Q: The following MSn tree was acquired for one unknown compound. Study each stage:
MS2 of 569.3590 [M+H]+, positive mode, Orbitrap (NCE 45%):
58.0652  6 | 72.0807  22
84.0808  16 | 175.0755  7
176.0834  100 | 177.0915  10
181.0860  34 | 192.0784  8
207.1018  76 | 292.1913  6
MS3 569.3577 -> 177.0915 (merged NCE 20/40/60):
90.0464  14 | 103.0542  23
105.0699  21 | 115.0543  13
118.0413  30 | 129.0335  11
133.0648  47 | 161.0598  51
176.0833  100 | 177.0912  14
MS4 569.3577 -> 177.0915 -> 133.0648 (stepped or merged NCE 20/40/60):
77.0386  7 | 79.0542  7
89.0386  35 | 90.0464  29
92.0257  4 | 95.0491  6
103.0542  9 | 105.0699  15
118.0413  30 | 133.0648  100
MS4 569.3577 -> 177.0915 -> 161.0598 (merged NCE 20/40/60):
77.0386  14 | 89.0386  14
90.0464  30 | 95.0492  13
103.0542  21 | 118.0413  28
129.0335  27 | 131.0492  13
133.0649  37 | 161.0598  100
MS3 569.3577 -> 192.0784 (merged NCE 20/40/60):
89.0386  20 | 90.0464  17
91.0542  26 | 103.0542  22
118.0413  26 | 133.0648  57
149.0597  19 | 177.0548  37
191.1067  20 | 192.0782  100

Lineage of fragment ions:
C33H49N2O6+ -(C22H36N2O4)-> C11H13O2+ -(C2H4O)-> C9H9O+
C33H49N2O6+ -(C22H36N2O4)-> C11H13O2+ -(CH4)-> C10H9O2+
C33H49N2O6+ -(C22H37N2O3)-> C11H12O3+
formula: C33H48N2O6
smiles: COc1cc(C=CCCCN2CCCN(CCCC=Cc3cc(OC)c(OC)c(OC)c3)CC2)cc(OC)c1OC
